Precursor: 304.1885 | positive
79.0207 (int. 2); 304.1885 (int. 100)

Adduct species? [M+Na]+
Formula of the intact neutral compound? C16H27NO3
MS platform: Orbitrap ID-X
Energy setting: NCE 20
